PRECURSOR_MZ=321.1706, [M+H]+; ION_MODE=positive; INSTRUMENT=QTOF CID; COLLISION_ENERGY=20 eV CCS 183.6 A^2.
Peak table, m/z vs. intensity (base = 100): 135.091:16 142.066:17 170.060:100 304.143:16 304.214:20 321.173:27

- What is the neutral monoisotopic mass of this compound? 320.1637
- Precursor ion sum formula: C19H21N4O+
- Which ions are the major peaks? 170.060 C11H8NO+, 142.066 C10H8N+, 135.091 C8H11N2+
- Suggest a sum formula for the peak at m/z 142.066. C10H8N+
- Which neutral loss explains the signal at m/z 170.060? C8H13N3
- Which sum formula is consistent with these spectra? C19H20N4O
- Total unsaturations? 12
- Which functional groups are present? amide, benzene ring, pyridine, pyrazole
- Inferred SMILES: O=C(Cc1cccc2cccnc12)NCc1[nH]nc2c1CCCC2
